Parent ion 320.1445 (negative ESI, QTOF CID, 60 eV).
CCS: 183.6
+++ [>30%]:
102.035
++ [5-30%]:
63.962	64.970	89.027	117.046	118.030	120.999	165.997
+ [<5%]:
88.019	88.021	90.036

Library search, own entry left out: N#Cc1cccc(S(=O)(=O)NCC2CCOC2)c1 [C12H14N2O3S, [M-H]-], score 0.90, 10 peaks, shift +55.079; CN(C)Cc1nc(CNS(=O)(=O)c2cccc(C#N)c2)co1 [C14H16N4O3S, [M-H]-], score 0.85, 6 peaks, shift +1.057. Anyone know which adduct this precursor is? [M-H]-. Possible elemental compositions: C13H24FN3O3S (-1.4 ppm), C16H23N3O2S (+2.1 ppm), C14H25FNO4P (+3.9 ppm); 34 CHNOPSFCl formulas within 10 ppm. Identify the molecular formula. C16H23N3O2S. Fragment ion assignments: 165.997 C7H4NO2S-; 120.999 C6H3NS-; 102.035 C7H4N-. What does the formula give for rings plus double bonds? 7. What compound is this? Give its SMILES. CCCN1CCC(CNS(=O)(=O)c2cccc(C#N)c2)CC1. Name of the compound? 3-cyano-N-[(1-propylpiperidin-4-yl)methyl]benzene-1-sulfonamide.
